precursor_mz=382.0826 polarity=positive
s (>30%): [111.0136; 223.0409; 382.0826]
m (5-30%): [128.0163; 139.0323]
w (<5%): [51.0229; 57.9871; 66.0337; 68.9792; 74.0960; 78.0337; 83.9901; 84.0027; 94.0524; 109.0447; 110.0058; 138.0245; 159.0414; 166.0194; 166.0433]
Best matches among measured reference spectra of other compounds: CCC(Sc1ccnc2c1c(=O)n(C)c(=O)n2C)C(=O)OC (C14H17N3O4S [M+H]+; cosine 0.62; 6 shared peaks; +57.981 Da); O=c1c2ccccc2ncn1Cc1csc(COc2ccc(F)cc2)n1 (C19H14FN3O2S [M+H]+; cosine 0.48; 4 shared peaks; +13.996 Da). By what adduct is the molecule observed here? [M+H]+. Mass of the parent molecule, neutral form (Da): 381.0759. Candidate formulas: C17H14F3N3O2S (-1.5 ppm), C12H20N3O7PS (-1.7 ppm), C13H20ClN3O6S (-2.1 ppm); 82 CHNOPSFCl formulas within 5 ppm. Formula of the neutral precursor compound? C17H14F3N3O2S. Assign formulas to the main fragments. 166.0433 C7H8N3S+; 159.0414 C8H6F3+. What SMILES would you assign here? Cn1c(=O)c2c(SCc3cccc(C(F)(F)F)c3)ccnc2n(C)c1=O. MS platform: Orbitrap ID-X, MSn scans merged into one pseudo-MS2. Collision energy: stepped or merged NCE 20/40/45/60.
